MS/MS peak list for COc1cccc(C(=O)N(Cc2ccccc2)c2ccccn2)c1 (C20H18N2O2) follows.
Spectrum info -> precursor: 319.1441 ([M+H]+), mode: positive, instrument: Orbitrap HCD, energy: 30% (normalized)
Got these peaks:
91.0538 100.0 [C7H7+]
121.0392 12.7 [C6H5N2O+]
135.0436 19.3 [C8H7O2+]
193.0646 2.9 [C14H9O+]
209.0838 3.1 [C14H11NO+]
211.0865 11.1 [C13H11N2O+]
225.0910 48.5 [C15H13O2+]
301.1340 12.8 [C20H17N2O+]
319.1443 6.0 [C20H19N2O2+]
